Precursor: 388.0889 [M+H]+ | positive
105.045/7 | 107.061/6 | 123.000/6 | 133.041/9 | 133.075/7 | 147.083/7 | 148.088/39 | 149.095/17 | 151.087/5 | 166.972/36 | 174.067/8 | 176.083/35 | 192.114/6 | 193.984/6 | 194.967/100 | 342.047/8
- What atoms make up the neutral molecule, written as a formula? C19H18ClN3O2S
- What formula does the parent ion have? C19H19ClN3O2S+
- Key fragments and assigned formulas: 342.047 C17H13ClN3OS+, 194.967 C9H4ClOS+, 174.067 C9H8N3O+, 166.972 C8H4ClS+, 148.088 C8H10N3+, 133.075 C8H9N2+, 133.041 C7H5N2O+, 105.045 C6H5N2+
- Anyone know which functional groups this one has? amide, benzene ring, pyridine, morpholine, thiophene, aryl chloride
- Structure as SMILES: Cc1nc(N2CCOCC2)ccc1NC(=O)c1sc2ccccc2c1Cl
- Which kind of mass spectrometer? Bruker timsTOF Pro 2
- Which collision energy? 60 eV
- CCS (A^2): 196.7
